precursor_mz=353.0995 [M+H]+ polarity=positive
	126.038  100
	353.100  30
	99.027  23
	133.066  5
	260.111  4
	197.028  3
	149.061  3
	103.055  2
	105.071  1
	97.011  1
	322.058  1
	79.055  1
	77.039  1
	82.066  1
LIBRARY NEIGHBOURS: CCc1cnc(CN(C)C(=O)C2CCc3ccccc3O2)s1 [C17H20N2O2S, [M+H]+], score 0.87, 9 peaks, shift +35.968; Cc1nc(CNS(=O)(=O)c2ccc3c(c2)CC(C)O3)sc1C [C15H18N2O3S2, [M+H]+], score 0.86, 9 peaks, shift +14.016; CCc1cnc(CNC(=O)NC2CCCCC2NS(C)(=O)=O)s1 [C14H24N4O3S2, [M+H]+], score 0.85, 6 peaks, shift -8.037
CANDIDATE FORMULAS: C13H21FN2O4S2 (-1.3 ppm), C16H20N2O3S2 (+2.0 ppm), C10H18Cl2N8O2 (-2.1 ppm), C21H17FO2S (-3.1 ppm), C15H23Cl2FN2S (-5.9 ppm); 120 CHNOPSFCl formulas within 10 ppm
FORMULA: C16H20N2O3S2
SMILES: CCc1cnc(CN(C)S(=O)(=O)c2ccc3c(c2)CC(C)O3)s1
NAME: N-[(5-ethyl-1,3-thiazol-2-yl)methyl]-N,2-dimethyl-2,3-dihydro-1-benzofuran-5-sulfonamide
INSTRUMENT: Bruker timsTOF Pro 2
COLLISION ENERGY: stepped 20/40/60 eV
CCS: 184.5
